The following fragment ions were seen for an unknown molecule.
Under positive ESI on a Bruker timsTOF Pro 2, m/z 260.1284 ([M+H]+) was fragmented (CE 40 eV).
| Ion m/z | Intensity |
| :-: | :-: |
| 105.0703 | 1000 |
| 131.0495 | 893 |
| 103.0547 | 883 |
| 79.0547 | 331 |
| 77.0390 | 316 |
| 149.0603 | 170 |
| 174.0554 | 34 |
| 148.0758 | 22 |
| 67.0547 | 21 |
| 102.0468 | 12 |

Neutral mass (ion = [M+H]+): 260.1284 - 1.0073 = 259.1211 Da.
10 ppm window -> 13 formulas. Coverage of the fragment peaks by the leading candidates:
C6H19FN5O3P +0.7 ppm, 81%
C15H17NO3 +1.1 ppm, 100%
C8H14FN7O2 +7.0 ppm, 100%
Tie-break: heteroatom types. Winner C15H17NO3 (+1.1 ppm, RDBE 8); runner-up C8H14FN7O2 needs more element kinds.
With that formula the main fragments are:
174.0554 C10H8NO2+, loss of C5H10O
149.0603 C9H9O2+, loss of C6H9NO
131.0495 C9H7O+, loss of C6H11NO2
105.0703 C8H9+, loss of C7H9NO3
103.0547 C8H7+, loss of C7H11NO3
79.0547 C6H7+, loss of C9H11NO3
77.0390 C6H5+, loss of C9H13NO3; phenyl
Annotation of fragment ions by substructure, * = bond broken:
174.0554 *C(=O)NCCc1ccc(C(*)=O)cc1
149.0603 *CCc1ccc(C(=O)O)cc1
131.0495 *CCc1ccc(C(*)=O)cc1
105.0703 *CCc1ccc(*)cc1
The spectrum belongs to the C15H17NO3 compound N(CCc1ccc(C(=O)O)cc1)C(=O)C1CC=CC1.
